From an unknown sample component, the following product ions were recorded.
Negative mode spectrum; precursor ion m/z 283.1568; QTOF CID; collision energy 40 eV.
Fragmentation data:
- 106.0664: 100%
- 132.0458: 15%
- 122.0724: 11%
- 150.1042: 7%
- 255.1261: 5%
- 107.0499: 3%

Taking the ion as [M-H]-, the neutral mass is 283.1568 + 1.0073 = 284.1641 Da.
17 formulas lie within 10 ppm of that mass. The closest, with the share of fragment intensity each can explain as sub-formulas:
C16H20N4O +1.3 ppm, 100%
C13H21FN4O2 -2.7 ppm, 100%
C14H25N2O2P -4.5 ppm, 100%
C15H25ClN2O -5.2 ppm, 89%
C9H17FN10 +6.7 ppm, 100%
Both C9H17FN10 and C16H20N4O rationalize the MS/MS pattern to the same extent, and the correct formula is C16H20N4O (+1.3 ppm, RDBE 9).
Peak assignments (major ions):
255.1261 C14H15N4O-, loss of ethylene (C2H4)
150.1042 C8H12N3-, loss of C8H7NO
132.0458 C8H6NO-, loss of C8H13N3
122.0724 C6H8N3-, loss of C10H11NO
106.0664 C7H8N-, loss of C9H11N3O
Final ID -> Cc1ccc(CC(=O)Nc2cc(C3CCC3)nn2C)cn1 | C16H20N4O
